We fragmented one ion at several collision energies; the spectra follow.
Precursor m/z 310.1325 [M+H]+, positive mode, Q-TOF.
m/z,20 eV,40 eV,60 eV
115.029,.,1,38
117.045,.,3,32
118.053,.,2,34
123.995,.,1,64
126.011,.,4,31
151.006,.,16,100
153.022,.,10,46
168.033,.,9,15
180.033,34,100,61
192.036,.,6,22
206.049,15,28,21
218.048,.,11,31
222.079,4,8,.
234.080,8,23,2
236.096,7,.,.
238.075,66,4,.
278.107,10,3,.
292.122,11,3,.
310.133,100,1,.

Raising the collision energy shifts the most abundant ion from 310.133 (C15H21ClN3O2+) to 151.006 (C7H4ClN2+).
{"fragments": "292.122 C15H19ClN3O+; 278.107 C14H17ClN3O+; 238.075 C11H13ClN3O+; 234.080 C12H13ClN3+; 218.048 C11H9ClN3+; 206.049 C10H9ClN3+; 180.033 C8H7ClN3+; 168.033 C7H7ClN3+", "formula": "C15H20ClN3O2", "smiles": "COCC1CN(c2ncc(Cl)c(C)c2C#N)CC(C)(C)O1"}
